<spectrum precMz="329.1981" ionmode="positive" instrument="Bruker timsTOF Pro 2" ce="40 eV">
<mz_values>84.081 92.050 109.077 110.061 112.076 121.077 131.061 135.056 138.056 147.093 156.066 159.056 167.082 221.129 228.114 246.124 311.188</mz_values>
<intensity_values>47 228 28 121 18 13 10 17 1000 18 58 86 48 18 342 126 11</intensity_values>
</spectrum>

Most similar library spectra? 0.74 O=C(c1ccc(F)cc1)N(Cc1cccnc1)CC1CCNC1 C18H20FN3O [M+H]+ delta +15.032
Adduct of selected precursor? [M+H]+
State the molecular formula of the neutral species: C18H24N4O2
Parent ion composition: C18H25N4O2+
Which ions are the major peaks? 246.124 C13H16N3O2+; 228.114 C13H14N3O+; 138.056 C7H8NO2+; 110.061 C6H8NO+; 92.050 C6H6N+
What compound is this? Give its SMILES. CCCc1nc(C(=O)N(Cc2ccccn2)C2CCNCC2)co1
